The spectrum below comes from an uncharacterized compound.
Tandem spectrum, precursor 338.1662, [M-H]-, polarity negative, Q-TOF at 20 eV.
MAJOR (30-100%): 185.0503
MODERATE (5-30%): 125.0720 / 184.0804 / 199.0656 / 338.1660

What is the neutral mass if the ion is [M-H]-? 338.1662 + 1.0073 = 339.1735 Da.
Formula: C15H25N5O2S, +1.7 ppm, RDBE 6 (one of 32 candidates at 10 ppm).
Fragment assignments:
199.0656 C7H11N4OS-, loss of C8H13NO
185.0503 C6H9N4OS-, loss of C9H15NO
184.0804 C9H14NOS-, loss of C6H10N4O
Substructure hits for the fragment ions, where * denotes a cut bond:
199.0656 *CSc1nnnn1C1CCOCC1
185.0503 *Sc1nnnn1C1CCOCC1
184.0804 *SCC(=O)NC1CCC(C)CC1
Record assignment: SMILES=C1CC(C)CCC1NC(=O)CSc1nnnn1C1CCOCC1; formula=C15H25N5O2S
